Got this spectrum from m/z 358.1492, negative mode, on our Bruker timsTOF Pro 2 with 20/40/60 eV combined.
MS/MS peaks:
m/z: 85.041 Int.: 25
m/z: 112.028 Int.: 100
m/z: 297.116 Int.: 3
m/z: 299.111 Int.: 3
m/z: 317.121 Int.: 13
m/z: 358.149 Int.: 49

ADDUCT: [M-H]-
FORMULA: C15H20F3N5O2
SMILES: C(F)(F)(F)Cn1nc(C)c(C(C)C(=O)NC(C)c2nc(C)no2)c1C
